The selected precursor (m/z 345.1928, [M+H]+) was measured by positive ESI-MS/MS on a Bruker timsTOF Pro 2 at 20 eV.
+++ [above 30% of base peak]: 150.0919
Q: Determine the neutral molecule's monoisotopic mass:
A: 344.1848
Q: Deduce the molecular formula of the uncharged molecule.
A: C18H24N4O3
Q: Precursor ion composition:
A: C18H25N4O3+
Q: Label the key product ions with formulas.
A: 150.0919 C9H12NO+
Q: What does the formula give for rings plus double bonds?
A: 9
Q: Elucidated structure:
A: CCn1c(C)cc(C(=O)N2CC3COCC3(c3nnc(C)o3)C2)c1C
